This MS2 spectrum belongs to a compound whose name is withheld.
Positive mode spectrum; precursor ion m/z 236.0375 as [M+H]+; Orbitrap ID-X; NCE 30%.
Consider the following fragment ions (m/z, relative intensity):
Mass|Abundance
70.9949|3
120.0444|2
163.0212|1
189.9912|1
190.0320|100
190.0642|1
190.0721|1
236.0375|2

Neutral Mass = 235.0303
Fragments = 190.0320 C10H8NOS+
Formula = C11H9NO3S
Smiles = O=C(O)Cc1csc(-c2ccc(O)cc2)n1
